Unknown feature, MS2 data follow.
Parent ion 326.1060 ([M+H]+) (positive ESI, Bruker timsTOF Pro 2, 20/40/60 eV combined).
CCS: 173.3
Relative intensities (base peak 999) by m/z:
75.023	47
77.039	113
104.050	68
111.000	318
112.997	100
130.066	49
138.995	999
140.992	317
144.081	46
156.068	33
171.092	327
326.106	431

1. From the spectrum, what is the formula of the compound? C18H16ClN3O
2. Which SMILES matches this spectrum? O=C(NCCc1cnn(-c2ccccc2)c1)c1ccccc1Cl
3. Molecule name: 2-chloro-N-[2-(1-phenyl-1H-pyrazol-4-yl)ethyl]benzamide
